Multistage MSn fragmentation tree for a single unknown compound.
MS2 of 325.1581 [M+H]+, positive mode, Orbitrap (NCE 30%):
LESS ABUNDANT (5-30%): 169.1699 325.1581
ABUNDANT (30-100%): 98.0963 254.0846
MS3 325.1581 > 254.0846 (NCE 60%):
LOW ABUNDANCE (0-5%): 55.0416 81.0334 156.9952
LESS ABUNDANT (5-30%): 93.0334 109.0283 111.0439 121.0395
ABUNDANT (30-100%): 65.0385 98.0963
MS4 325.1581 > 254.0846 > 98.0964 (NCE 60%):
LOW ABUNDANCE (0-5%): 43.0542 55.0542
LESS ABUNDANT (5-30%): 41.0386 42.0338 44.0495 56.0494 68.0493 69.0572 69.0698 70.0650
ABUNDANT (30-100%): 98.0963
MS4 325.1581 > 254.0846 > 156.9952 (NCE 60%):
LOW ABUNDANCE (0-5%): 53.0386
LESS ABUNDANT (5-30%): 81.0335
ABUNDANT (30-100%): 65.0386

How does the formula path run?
C16H25N2O3S+ -(C4H9N)-> C12H16NO3S+ -(C6H4O3S)-> C6H12N+
C16H25N2O3S+ -(C4H9N)-> C12H16NO3S+ -(C6H11N)-> C6H5O3S+
Q: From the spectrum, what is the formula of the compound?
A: C16H24N2O3S
Q: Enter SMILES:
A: O=S(=O)(c1ccccc1O)N1CCC(CN2CCCC2)CC1
